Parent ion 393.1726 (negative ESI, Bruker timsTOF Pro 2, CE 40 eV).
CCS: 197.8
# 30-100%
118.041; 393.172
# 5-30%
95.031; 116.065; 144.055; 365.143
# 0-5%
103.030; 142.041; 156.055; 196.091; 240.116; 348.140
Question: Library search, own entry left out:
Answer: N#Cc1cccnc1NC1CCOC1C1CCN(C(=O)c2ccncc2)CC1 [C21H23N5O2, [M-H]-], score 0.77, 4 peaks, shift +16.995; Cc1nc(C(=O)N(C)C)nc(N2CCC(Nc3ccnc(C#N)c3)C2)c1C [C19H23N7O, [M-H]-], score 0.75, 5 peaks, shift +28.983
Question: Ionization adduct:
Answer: [M-H]-
Question: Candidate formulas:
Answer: C17H24ClFN8 (+0.6 ppm), C22H23FN4O2 (-1.6 ppm), C11H26ClF3N8O2 (-5.2 ppm), C12H24F2N10OS (-6.2 ppm); 95 CHNOPSFCl formulas within 10 ppm
Question: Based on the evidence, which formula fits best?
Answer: C22H23FN4O2
Question: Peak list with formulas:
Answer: 365.143 C20H18FN4O2-; 118.041 C6H4N3-; 95.031 C6H4F-
Question: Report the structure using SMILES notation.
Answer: N#Cc1cccnc1NC1CCOC1C1CCN(C(=O)c2ccccc2F)CC1
